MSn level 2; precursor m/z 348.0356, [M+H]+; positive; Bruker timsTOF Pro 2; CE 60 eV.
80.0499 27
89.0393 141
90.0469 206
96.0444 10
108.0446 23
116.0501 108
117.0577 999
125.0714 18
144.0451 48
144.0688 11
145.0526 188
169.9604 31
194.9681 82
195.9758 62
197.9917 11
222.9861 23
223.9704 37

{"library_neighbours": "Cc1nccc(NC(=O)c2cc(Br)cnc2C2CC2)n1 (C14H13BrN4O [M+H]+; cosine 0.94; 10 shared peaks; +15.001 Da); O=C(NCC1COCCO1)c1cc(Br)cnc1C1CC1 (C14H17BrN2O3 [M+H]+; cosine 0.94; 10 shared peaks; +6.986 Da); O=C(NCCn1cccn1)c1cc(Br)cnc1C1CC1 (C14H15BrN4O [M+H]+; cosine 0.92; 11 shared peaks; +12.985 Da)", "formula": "C15H14BrN3O2", "fragments": "223.9704 C9H7BrNO+; 195.9758 C8H7BrN+; 194.9681 C8H6BrN+; 169.9604 C6H5BrN+; 145.0526 C9H7NO+; 144.0451 C9H6NO+; 117.0577 C8H7N+; 116.0501 C8H6N+", "smiles": "Cc1ccc(O)c(NC(=O)c2cc(Br)cnc2C2CC2)n1"}
